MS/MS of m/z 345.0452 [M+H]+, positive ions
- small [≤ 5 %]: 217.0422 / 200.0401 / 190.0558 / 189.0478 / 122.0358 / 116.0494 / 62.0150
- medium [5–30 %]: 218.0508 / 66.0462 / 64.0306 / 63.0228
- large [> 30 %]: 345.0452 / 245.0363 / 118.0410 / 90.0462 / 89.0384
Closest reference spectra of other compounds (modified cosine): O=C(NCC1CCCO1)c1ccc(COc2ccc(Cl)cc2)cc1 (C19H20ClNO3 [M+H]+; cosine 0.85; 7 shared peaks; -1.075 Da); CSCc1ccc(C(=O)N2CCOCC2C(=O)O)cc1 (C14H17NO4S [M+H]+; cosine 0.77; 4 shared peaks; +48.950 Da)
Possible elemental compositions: C15H9FN4O3S (0.0 ppm), C13H3F3N8O (-0.8 ppm), C17H13ClN2O2S (-2.0 ppm); 64 CHNOPSFCl formulas within 5 ppm
Which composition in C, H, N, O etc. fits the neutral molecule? C17H13ClN2O2S
Give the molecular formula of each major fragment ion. 245.0363 C14H10ClO2+, 218.0508 C11H10N2OS+, 90.0462 C7H6+, 89.0384 C7H5+, 63.0228 C5H3+
Structure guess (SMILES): O=C(Nc1nccs1)c1ccc(COc2ccc(Cl)cc2)cc1
Which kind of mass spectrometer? Orbitrap ID-X, MSn scans merged into one pseudo-MS2
Collision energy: stepped or merged NCE 20/30/40/60
